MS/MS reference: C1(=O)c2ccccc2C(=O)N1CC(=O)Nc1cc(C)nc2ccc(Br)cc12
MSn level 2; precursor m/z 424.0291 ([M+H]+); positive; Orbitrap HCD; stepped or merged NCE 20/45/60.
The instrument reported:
dominant (>30%):
424.029 [C20H15BrN3O3+], 237.002 [C10H10BrN2+], 160.039 [C9H6NO2+]
intermediate (5-30%):
237.986, 158.084 [C10H10N2+], 249.002 [C11H10BrN2+]
minor (<5%):
159.068, 133.028 [C8H5O2+]
